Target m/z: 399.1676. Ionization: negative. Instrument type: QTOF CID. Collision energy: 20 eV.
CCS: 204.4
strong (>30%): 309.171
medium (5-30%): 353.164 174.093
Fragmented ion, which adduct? [M+HCOO]-
Which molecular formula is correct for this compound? C19H22N4O3
Any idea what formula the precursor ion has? C20H23N4O5-
Annotate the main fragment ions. 353.164 C19H21N4O3-, 309.171 C18H21N4O-, 174.093 C11H12NO-
Canonical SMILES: O=C(O)c1cn(C2CCN(C(=O)c3ccc(C4CCC4)cc3)CC2)nn1
Proper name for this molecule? 1-[1-(4-cyclobutylbenzoyl)piperidin-4-yl]-1H-1,2,3-triazole-4-carboxylic acid
